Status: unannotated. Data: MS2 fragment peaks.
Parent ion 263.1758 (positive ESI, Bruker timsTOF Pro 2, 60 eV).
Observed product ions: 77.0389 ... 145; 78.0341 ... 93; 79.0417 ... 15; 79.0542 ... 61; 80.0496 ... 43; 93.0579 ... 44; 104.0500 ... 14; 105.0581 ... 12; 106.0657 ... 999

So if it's [M+H]+, the molecule itself is 263.1758 - 1.0073 = 262.1685 Da.
At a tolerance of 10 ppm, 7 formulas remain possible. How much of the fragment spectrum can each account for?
C15H22N2O2 +1.5 ppm, 100%
C12H23FN2O3 -2.9 ppm, 71%
C8H19FN8O +7.4 ppm, 82%
Record: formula C15H22N2O2; mass accuracy +1.5 ppm; RDBE 6; chosen by fragment support.
Explaining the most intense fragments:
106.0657 C7H8N+, loss of C8H15NO2
93.0579 C6H7N+, loss of C9H16NO2
79.0542 C6H7+, loss of C9H16N2O2
78.0341 C5H4N+, loss of C10H19NO2
77.0389 C6H5+, loss of C9H18N2O2
Annotation: CC(O)C1CCN(C(=O)CCc2ccncc2)CC1, C15H22N2O2
